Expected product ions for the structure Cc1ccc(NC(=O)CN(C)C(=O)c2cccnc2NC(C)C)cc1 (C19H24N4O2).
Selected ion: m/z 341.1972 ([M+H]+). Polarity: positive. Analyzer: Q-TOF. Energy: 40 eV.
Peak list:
over 30%:
145.077 [C9H9N2+]	163.087 [C9H11N2O+]
5 to 30%:
121.040 [C6H5N2O+]	93.045 [C5H5N2+]
up to 5%:
123.056 [C6H7N2O+]
